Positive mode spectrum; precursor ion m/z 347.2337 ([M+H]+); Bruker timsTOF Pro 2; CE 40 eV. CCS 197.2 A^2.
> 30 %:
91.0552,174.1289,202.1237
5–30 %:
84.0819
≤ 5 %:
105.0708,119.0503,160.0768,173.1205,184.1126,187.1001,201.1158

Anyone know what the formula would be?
C20H30N2O3
What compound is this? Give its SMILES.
CC(NCc1ccc(C(=O)N2CCCCC2)cc1)C1(O)CCOCC1
